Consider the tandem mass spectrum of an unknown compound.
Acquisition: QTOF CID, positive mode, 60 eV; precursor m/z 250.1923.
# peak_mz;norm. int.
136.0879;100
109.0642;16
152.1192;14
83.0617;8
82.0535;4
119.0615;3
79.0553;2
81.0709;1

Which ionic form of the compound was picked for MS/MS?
[M+H]+
Formula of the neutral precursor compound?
C14H23N3O
Can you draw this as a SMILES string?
Cc1cc(NC(=O)CCC(C)C)nc(C(C)C)n1
